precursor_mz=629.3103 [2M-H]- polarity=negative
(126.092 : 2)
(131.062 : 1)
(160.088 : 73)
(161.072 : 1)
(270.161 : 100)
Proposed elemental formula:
C17H21N3O3
Can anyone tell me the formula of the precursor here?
C34H41N6O6-
Note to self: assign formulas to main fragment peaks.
270.161 C16H20N3O-, 160.088 C9H10N3-
Inferred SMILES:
Cc1ccc2[nH]c(CNC(=O)C(C(=O)O)C3CCCC3)nc2c1
MS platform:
Bruker timsTOF Pro 2
Collision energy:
60 eV
CCS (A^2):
247.4
